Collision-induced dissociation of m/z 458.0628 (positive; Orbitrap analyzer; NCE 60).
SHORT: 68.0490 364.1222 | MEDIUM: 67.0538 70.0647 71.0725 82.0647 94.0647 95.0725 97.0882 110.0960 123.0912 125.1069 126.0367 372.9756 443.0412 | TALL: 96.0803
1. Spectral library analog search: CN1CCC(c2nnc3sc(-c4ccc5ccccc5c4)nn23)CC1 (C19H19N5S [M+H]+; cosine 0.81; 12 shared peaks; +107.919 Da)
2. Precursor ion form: [M+H]+
3. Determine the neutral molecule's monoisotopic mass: 457.0572
4. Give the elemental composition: C20H20BrN5OS
5. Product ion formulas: 443.0412 C19H18BrN5OS+, 372.9756 C15H10BrN4OS+, 97.0882 C6H11N+, 96.0803 C6H10N+, 82.0647 C5H8N+, 71.0725 C4H9N+, 70.0647 C4H8N+, 67.0538 C5H7+
6. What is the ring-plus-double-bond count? 13
7. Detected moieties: methoxy, tertiary amine, benzene ring, piperidine, aryl bromide
8. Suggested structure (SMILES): COc1c(-c2nn3c(C4CCN(C)CC4)nnc3s2)cc2ccccc2c1Br
